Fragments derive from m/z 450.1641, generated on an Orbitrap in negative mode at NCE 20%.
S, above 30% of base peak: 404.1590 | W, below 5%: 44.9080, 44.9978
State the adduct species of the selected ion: [M+HCOO]-. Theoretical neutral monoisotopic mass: 405.1664. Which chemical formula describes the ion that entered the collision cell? C22H23F3N3O4-. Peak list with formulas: 404.1590 C21H21F3N3O2-. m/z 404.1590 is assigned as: C21H21F3N3O2-. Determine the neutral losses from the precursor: CH2O2 (formic acid from the adduct) to 404.1590. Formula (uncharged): C21H22F3N3O2. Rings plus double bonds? 11. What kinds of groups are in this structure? amide; tertiary amine; benzene ring; pyrrolidine; trifluoromethyl. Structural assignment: O=C(CNC(=O)c1cccc(C(F)(F)F)c1)NC1CCN(Cc2ccccc2)C1.
